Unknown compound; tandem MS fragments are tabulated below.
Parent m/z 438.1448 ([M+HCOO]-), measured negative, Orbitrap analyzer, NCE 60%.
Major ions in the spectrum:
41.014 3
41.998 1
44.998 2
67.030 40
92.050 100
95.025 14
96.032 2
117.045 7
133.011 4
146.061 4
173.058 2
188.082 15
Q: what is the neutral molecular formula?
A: C17H23N5O4S
Q: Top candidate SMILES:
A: CC1N=C(C(=O)NCCN2CCS(=O)(=O)CC2)NN(c2ccccc2)C1=O
